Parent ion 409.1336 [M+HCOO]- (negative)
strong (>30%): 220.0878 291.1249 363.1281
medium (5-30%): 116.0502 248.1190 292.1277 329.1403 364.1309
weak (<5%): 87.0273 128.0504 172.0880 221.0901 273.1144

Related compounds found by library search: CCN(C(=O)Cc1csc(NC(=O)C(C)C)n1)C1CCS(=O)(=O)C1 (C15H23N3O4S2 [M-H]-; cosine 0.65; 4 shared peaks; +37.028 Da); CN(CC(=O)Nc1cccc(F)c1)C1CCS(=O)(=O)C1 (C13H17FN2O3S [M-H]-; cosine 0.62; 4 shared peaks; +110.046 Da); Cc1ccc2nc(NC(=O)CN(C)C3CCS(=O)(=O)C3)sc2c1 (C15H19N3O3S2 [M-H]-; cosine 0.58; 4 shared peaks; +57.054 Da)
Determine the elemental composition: C20H20N4OS
Which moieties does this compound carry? amide; thioether; benzene ring; pyridine; pyrazole
Top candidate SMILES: C=CCSCC(=O)NCc1cn(-c2ccccc2)nc1-c1ccncc1
Instrument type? Bruker timsTOF Pro 2
Energy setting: 20/40/60 eV combined
Collision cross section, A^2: 200.2
